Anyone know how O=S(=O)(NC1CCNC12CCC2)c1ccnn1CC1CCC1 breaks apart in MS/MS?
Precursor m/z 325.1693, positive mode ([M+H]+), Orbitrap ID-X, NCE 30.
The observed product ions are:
69.069 : 0.021 C5H9+, 81.069 : 0.083 C6H9+, 82.065 : 0.066 C5H8N+, 93.069 : 0.026 C7H9+, 96.080 : 0.035 C6H10N+, 97.088 : 0.030 C6H11N+, 110.096 : 1.000 C7H12N+, 148.017 : 0.025 C3H6N3O2S+, 325.169 : 0.143 C15H25N4O2S+
